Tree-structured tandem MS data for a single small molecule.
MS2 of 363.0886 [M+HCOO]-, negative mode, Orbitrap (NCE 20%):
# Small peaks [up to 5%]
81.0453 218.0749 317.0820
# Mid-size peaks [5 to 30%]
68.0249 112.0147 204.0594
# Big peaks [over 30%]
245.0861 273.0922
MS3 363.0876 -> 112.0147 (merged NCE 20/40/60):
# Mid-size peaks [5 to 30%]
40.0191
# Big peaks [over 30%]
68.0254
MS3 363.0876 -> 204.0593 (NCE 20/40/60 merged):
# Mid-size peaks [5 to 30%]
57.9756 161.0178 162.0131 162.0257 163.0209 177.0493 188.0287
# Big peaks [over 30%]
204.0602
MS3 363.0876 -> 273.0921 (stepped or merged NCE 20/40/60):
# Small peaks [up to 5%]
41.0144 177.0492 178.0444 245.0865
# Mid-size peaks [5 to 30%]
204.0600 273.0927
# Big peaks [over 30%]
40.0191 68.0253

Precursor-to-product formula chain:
C14H15N6O4S- -(C11H13N3O2S)-> C3H2N3O2-
C14H15N6O4S- -(C4H5N3O4)-> C10H10N3S-
C14H15N6O4S- -(C2H2O4)-> C12H13N6S-
formula	C13H14N6O2S
smiles	CCc1cc2c(NCCn3cc(C(=O)O)nn3)ncnc2s1
